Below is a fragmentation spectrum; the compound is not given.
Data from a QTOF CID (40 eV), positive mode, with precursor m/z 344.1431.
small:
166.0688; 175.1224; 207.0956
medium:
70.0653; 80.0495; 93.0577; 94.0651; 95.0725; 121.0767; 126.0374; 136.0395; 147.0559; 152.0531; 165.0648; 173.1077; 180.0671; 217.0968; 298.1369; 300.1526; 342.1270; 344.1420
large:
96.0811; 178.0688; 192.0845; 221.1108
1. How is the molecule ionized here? [M+H]+
2. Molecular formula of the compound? C18H21N3O2S
3. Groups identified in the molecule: carboxylic acid, tertiary amine, pyridine, piperidine, thiazole
4. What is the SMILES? O=C(O)c1cccnc1CN1CCC(c2nc3c(s2)CCC3)CC1
